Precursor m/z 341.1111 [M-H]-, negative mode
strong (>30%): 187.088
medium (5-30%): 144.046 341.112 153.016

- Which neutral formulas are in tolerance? C19H16F2N2O2 (+1.1 ppm), C8H19ClF4N6O2 (-3.0 ppm), C15H25Cl2FO3 (+5.5 ppm); 77 CHNOPSFCl formulas within 10 ppm
- Anyone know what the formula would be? C19H16F2N2O2
- Functional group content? amide, lactam, benzene ring, pyrrolidine, aryl fluoride
- What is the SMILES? O=C(Cc1cc(F)ccc1F)N1CCC2(C1)C(=O)Nc1ccccc12
- Which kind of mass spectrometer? Bruker timsTOF Pro 2
- Collision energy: 20/40/60 eV combined
- CCS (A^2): 180.3
